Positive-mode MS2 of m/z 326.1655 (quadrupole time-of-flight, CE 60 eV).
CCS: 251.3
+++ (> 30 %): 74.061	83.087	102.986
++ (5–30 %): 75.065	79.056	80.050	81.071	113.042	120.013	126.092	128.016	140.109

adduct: [M+H]+
neutral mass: 325.1572
precursor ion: C14H24N5O2S+
fragments: 128.016 C5H6NOS+; 120.013 C3H6NO2S+; 102.986 C3H3O2S+; 83.087 C6H11+; 74.061 C3H8NO+
formula: C14H23N5O2S
rdbe: 6
groups: amide
smiles: C1CCCCC1NC(=O)C(C)S(=O)Cc1nnnn1C1CC1
name: N-cyclohexyl-2-[(1-cyclopropyl-1H-1,2,3,4-tetrazol-5-yl)methanesulfinyl]propanamide
